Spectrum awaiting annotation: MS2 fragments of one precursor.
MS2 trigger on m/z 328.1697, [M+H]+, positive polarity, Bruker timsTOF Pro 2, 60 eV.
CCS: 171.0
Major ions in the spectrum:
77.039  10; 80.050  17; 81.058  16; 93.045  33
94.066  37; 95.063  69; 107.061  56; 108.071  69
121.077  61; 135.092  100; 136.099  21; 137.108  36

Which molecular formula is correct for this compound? C15H25N3O3S
Which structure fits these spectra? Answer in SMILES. CC(C)OC1CCN(S(=O)(=O)c2c3c(nn2C)CCCC3)C1
